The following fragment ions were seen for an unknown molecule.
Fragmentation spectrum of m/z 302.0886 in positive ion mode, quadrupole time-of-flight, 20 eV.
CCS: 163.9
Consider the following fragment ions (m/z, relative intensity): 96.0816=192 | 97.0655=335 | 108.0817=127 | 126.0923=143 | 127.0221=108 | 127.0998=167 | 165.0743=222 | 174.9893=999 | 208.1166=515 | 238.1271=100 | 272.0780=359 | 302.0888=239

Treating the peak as [M+H-H2O]+ leaves a neutral of 302.0886 + 17.0033 = 319.0919 Da.
The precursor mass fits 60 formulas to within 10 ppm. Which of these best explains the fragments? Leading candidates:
C12H19FN3O2PS -0.2 ppm, 97%
C13H21NO4S2 +2.2 ppm, 100%
C10H17ClF3N3O3 +2.6 ppm, 87%
C10H19F2NO6S +5.6 ppm, 93%
Of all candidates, C13H21NO4S2 explains the product ions best (+2.2 ppm, RDBE 4).
Fragment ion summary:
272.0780 C12H18NO2S2+, loss of formaldehyde (CH2O)
174.9893 C6H7O2S2+, loss of C7H13NO
127.0998 C7H13NO+, loss of C6H7O2S2
126.0923 C7H12NO+, loss of C6H8O2S2
108.0817 C7H10N+, loss of C6H10O3S2
97.0655 C6H9O+, loss of C7H11NO2S2
96.0816 C6H10N+, loss of C7H10O3S2
Assign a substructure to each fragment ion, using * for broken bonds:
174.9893 *S(=O)(=O)c1cc(C)c(C)s1
127.0998 *N(C)CC1(*)CCOCC1
126.0923 *N(C)CC1(*)CCOCC1
97.0655 *CC1(*)CCOCC1
Conclusion: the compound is Cc1cc(S(=O)(=O)N(C)CC2(O)CCOCC2)sc1C, formula C13H21NO4S2.
